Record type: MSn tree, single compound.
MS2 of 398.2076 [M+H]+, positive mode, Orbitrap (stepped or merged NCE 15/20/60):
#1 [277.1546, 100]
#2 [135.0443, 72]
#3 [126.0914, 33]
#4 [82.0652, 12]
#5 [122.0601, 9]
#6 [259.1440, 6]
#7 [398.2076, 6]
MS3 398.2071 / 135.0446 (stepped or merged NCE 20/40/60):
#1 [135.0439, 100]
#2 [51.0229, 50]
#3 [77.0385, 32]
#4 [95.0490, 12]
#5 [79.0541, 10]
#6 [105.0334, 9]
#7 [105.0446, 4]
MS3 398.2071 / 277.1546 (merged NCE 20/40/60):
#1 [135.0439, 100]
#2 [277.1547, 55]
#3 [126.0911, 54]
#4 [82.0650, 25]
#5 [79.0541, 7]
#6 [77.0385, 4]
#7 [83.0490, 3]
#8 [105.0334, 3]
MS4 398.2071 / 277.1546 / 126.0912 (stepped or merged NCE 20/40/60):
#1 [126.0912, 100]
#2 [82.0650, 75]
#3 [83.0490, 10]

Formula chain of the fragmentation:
C22H28N3O4+, minus C14H21N3O2 gives C8H7O2+
C22H28N3O4+, minus C7H7NO gives C15H21N2O3+, minus C8H9NO2 gives C7H12NO+
{"formula": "C22H27N3O4", "name": "N-[(2H-1,3-BENZODIOXOL-5-YL)METHYL]-2-[1-(3,5-DIMETHYL-1H-PYRROLE-2-CARBONYL)PIPERIDIN-4-YL]ACETAMIDE", "smiles": "Cc1cc(C)c(C(=O)N2CCC(CC(=O)NCc3ccc4c(c3)OCO4)CC2)[nH]1"}
